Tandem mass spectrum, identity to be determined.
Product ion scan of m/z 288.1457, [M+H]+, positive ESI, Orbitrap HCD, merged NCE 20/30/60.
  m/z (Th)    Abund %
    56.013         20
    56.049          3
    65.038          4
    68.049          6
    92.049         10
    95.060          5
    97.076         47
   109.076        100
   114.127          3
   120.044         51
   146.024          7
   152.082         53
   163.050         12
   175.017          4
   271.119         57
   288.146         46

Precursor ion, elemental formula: C14H18N5O2+. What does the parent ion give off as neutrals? H3N (ammonia) to 271.119. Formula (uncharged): C14H17N5O2. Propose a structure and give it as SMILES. Cc1cc(CNC(=O)Nc2ccc(C(N)=O)cc2)n(C)n1.
